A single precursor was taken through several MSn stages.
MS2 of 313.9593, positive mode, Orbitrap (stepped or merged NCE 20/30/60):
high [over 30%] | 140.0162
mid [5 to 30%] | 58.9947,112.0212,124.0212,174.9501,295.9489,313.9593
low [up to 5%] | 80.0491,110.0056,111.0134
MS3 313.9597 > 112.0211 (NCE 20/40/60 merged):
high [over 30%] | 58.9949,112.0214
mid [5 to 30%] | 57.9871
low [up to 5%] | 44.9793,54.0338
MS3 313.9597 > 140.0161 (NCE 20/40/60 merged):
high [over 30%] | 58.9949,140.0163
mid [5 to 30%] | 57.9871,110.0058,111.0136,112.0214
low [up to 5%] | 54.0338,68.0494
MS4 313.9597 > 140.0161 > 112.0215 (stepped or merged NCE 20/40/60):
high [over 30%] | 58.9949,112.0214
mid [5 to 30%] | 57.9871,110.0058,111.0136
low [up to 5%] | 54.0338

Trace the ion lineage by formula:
C10H9BrN3O2S+ -(C5H3BrN2O2)-> C5H6NS+
C10H9BrN3O2S+ -(C4H3BrN2O)-> C6H6NOS+ -(CO)-> C5H6NS+
adduct: [M+H]+
formula: C10H8BrN3O2S
smiles: c1(C2(Oc3ncc(Br)cn3)COC2)nccs1
